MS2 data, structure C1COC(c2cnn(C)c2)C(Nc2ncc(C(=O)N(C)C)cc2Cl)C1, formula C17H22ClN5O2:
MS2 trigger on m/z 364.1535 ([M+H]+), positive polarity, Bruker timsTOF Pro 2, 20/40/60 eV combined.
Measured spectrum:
data:
- [83.061, 5]
- [95.061, 49]
- [109.077, 11]
- [121.077, 3]
- [127.007, 5]
- [137.071, 17]
- [155.001, 27]
- [157.016, 4]
- [165.103, 100]
- [200.059, 13]
- [282.101, 6]
- [319.096, 35]
- [364.154, 56]
CCS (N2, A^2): 178.4
